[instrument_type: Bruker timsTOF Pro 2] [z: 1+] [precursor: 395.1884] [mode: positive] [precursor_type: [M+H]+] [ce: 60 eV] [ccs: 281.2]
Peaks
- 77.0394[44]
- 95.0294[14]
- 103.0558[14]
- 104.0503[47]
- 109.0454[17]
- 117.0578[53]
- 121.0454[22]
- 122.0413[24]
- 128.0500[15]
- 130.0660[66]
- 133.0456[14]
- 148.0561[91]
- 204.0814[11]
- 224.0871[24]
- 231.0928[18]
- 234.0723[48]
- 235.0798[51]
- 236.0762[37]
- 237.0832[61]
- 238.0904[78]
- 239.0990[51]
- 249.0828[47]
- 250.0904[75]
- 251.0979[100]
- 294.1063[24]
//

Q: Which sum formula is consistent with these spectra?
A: C22H23FN4O2
Q: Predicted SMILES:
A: O=C(NCc1cn(-c2ccccc2)nc1-c1ccc(F)cc1)NC1CCCOC1
